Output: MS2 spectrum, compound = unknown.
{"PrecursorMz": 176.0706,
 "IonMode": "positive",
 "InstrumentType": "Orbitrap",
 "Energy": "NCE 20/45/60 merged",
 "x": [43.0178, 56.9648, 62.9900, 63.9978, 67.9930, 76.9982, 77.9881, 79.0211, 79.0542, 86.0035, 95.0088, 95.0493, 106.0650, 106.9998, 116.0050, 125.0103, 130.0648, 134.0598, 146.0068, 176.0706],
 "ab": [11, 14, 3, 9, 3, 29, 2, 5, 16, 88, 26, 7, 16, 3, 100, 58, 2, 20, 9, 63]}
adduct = [M+H-H2O]+
formula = C10H11NO3
smiles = CC(=O)Nc1c(C)cccc1C(=O)O
name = 2-Acetamido-3-methylbenzoic acid
